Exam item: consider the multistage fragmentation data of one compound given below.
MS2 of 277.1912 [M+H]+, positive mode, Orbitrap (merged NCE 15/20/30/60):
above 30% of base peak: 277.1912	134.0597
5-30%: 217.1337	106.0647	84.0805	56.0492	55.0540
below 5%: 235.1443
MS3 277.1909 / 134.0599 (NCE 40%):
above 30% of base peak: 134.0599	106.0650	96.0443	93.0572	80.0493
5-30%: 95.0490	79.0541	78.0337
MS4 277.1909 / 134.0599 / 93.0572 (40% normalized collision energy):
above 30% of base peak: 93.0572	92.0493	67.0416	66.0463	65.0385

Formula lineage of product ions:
C16H25N2O2+, minus C8H17NO gives C8H8NO+, minus C2HO gives C6H7N+
formula	C16H24N2O2
smiles	CC(C)OC1CCN(C(=O)CCc2cccnc2)CC1
